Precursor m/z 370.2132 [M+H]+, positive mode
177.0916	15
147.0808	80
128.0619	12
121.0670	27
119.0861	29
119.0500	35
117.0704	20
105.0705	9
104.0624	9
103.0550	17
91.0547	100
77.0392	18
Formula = C21H27N3O3
Rdbe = 10
Smiles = COc1cc2c(cc1CNCc1ccnc(N3CCOCC3)c1)OC(C)C2
Instrument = Bruker timsTOF Pro 2
Collision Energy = 60 eV
Ccs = 199.3
